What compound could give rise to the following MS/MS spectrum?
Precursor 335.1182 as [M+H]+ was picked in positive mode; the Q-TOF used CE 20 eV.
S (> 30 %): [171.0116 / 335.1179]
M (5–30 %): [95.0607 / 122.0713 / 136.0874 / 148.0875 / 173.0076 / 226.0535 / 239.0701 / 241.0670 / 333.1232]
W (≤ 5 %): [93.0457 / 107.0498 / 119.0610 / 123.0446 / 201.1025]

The [M+H]+ assignment implies a neutral mass of 335.1182 - 1.0073 = 334.1109 Da.
Formula: C15H18N4O3S, +2.9 ppm, RDBE 9 (one of 76 candidates at 10 ppm).
So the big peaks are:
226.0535 C10H12NO3S+, loss of C5H7N3
171.0116 C7H7O3S+, loss of C8H12N4
148.0875 C8H10N3+, loss of C7H9NO3S
136.0874 C7H10N3+, loss of C8H9NO3S
95.0607 C5H7N2+, loss of C10H12N2O3S
For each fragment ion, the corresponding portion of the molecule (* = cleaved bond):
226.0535 *C1CN(S(=O)(=O)c2ccc(OC)cc2)C1
171.0116 *S(=O)(=O)c1ccc(OC)cc1
148.0875 *CC(C*)NCc1cncnc1
95.0607 *Cc1cncnc1
Correct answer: COc1ccc(S(=O)(=O)N2CC(NCc3cncnc3)C2)cc1 with formula C15H18N4O3S
